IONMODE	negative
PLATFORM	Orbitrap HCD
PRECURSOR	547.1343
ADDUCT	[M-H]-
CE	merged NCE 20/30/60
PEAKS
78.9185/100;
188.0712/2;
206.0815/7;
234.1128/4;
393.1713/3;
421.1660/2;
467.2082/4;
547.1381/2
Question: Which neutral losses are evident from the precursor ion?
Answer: BrH (hydrogen bromide) to 467.2082
Question: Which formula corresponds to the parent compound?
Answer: C28H29BrN4O3
Question: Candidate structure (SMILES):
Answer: CCOC(=O)C(Cc1ccc(Nc2nccc3ccncc23)cc1)NC1=C(Br)C(=O)C12CCCCC2
Question: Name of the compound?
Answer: Zaurategrast ethyl ester
